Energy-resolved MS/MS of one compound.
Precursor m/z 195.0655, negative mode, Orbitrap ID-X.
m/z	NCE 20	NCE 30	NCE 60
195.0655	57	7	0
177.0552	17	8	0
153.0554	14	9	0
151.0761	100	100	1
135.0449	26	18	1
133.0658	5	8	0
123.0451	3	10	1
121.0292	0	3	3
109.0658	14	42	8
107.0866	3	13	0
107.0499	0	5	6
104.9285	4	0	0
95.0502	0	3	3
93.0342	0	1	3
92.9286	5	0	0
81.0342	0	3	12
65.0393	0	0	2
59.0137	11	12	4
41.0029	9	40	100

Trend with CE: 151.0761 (C9H11O2-) dominant early, 41.0029 (C2HO-) dominant late.
Adduct: [M-H]-
Formula: C10H12O4
Class: Pyranones and derivatives
Smiles: Cc1oc(=O)ccc1CCCC(=O)O
